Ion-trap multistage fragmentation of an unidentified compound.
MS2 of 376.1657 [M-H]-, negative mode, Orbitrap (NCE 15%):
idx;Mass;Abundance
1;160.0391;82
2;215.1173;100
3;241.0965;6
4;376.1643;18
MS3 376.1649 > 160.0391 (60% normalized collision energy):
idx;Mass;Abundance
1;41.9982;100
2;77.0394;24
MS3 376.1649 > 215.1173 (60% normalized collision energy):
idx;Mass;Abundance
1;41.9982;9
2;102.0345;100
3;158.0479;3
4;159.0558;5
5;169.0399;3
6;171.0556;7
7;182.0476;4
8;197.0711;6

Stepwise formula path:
C22H22N3O3- -(C9H7NO2)-> C13H15N2O-
Question: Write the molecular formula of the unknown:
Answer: C22H23N3O3
Question: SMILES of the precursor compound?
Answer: c1ccc2c(CC(=O)NCC(=O)c3ccccc3)nn(CC(C)C)c(=O)c2c1
Question: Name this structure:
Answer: EiM08-38448
